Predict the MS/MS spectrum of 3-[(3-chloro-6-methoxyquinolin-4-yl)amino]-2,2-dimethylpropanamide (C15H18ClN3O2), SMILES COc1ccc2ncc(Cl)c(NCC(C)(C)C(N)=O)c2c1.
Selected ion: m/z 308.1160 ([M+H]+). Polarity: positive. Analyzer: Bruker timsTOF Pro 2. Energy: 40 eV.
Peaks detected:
(178.0295 89); (190.0296 166);
(207.0324 43) [C10H8ClN2O+]; (209.0480 80) [C10H10ClN2O+];
(221.0479 1000) [C11H10ClN2O+]; (235.0272 95);
(263.0948 76) [C14H16ClN2O+]
